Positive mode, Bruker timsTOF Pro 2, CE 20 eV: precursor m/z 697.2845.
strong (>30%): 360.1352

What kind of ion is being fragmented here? [2M+Na]+. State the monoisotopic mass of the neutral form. 337.1460. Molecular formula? C16H23N3O3S.
